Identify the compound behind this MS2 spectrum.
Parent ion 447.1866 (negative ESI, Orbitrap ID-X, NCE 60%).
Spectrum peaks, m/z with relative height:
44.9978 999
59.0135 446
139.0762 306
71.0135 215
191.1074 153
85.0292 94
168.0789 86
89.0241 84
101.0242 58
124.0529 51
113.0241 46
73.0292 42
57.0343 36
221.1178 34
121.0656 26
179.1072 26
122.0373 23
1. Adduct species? [M+HCOO]-
2. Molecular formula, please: C19H30O9
3. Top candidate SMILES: CC(C=CC1(O)C2(C)COC1(C)CC(=O)C2)OC1OC(CO)C(O)C(O)C1O
4. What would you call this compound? Spionoside B
